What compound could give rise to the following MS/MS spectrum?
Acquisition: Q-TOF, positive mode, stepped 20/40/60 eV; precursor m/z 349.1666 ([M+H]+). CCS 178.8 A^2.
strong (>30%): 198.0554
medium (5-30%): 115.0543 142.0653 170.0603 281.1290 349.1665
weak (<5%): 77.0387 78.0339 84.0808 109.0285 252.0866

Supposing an [M+H]+ ion, M works out to 349.1666 - 1.0073 = 348.1593 Da.
For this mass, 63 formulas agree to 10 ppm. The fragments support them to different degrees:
C17H21FN4O3 -1.3 ppm, 92%
C20H20N4O2 +2.0 ppm, 99%
C18H25N2O3P -2.7 ppm, 92%
C10H18F2N10O2 +3.2 ppm, 95%
C10H21FN10OS -3.2 ppm, 94%
Consensus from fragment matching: C20H20N4O2 (+2.0 ppm error, RDBE 13).
Product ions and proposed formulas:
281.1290 C17H17N2O2+, loss of C3H4N2
198.0554 C12H8NO2+, loss of C8H13N3
170.0603 C11H8NO+, loss of C9H13N3O
142.0653 C10H8N+, loss of C10H13N3O2
Answer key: 2-phenoxy-3-[3-(1H-pyrazol-1-yl)piperidine-1-carbonyl]pyridine (C20H20N4O2); SMILES O=C(c1cccnc1Oc1ccccc1)N1CCCC(n2cccn2)C1
